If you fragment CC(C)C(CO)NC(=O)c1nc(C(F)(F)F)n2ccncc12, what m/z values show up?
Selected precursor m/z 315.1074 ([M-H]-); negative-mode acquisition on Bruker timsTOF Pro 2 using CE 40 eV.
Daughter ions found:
**S (> 30 %)** 119.0044,146.0153,159.0175,166.0224,186.0291
**M (5–30 %)** 88.0011,90.0095,126.0089,128.0725,139.0119,241.0333
**W (≤ 5 %)** 74.0027,88.0059,91.0302,102.0097,171.0321
Collision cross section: 169.5
